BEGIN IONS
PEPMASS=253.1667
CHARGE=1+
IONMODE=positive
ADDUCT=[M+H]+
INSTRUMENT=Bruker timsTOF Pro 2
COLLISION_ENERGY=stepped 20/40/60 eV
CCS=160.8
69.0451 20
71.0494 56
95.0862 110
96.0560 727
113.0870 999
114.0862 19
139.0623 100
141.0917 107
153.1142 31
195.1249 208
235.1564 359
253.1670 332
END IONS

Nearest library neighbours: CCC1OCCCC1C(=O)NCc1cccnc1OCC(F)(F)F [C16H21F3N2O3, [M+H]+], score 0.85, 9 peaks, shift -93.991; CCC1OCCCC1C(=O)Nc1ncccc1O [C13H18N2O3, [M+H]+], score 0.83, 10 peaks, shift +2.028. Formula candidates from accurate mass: C9H21FN4O3 (-1.4 ppm), C12H20N4O2 (+3.2 ppm), C10H25N2O3P (-3.4 ppm), C11H25ClN2O2 (-4.1 ppm), C11H24O6 (+8.5 ppm); 6 CHNOPSFCl formulas within 10 ppm. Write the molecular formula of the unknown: C12H20N4O2. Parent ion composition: C12H21N4O2+. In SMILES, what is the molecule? CCC1OCCCC1C(=O)NCc1ncn(C)n1.
